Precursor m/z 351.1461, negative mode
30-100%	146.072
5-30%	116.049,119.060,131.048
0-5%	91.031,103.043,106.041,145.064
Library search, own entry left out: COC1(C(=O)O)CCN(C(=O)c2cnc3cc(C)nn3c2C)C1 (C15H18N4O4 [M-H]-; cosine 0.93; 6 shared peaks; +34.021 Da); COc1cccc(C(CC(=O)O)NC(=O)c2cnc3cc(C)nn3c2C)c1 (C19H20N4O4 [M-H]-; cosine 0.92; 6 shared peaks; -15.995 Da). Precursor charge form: [M-H]-. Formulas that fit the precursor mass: C19H20N4O3 (-0.5 ppm), C11H22ClFN8O2 (-1.3 ppm), C13H22F2N4O5 (-7.0 ppm); 57 CHNOPSFCl formulas within 10 ppm. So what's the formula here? C19H20N4O3. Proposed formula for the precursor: C19H19N4O3-. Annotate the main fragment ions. 146.072 C8H8N3-, 145.064 C10H9O-. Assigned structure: Cc1cc2ncc(C(=O)NCC(Cc3ccccc3)C(=O)O)c(C)n2n1. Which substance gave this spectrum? 2-benzyl-3-({2,7-dimethylpyrazolo[1,5-a]pyrimidin-6-yl}formamido)propanoic acid. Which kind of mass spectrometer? Bruker timsTOF Pro 2. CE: 60 eV. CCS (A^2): 192.8.
